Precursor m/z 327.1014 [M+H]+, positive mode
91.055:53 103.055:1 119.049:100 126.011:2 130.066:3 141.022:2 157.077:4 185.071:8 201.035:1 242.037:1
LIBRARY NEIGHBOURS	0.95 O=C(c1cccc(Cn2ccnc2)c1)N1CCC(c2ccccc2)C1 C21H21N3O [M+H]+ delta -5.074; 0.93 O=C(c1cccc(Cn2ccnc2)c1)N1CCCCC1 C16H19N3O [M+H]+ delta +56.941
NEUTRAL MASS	326.0934
CANDIDATE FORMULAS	C17H15ClN4O (+2.1 ppm), C12H20F2N2O2S2 (+2.1 ppm), C10H14N8O3S (+9.7 ppm); 75 CHNOPSFCl formulas within 10 ppm
FORMULA	C17H15ClN4O
DIAGNOSTIC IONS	91.055 = benzyl/tropylium
RDBE	12
GROUPS	amide; benzene ring; pyridine; imidazole; aryl chloride
SMILES	n1ccn(Cc2cccc(C(=O)NCc3ccc(Cl)cn3)c2)c1
INSTRUMENT	Bruker timsTOF Pro 2
COLLISION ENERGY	40 eV
CCS	190.2
